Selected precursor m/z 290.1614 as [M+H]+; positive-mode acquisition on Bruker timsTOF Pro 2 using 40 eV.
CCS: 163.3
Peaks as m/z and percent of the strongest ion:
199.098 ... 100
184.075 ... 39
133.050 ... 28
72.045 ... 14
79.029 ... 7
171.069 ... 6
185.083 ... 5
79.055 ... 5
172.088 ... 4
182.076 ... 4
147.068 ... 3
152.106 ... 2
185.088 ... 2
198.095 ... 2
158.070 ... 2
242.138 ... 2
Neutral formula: C14H19N5O2. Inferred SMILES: C1CCN(c2nccnc2C#N)CC1(O)CC(=O)N(C)C. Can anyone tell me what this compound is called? 2-[1-(3-cyanopyrazin-2-yl)-3-hydroxypiperidin-3-yl]-N,N-dimethylacetamide.
